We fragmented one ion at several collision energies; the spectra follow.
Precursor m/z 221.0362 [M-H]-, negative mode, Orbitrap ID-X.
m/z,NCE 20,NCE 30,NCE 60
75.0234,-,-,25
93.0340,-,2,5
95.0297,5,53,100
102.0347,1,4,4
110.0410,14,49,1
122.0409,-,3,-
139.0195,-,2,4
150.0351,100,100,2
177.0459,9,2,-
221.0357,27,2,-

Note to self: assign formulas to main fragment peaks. 95.0297 C6H4F-; 75.0234 C6H3-. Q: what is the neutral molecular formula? C10H7FN2O3. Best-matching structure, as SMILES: O=C(O)c1nn(-c2cccc(F)c2)cc1O.
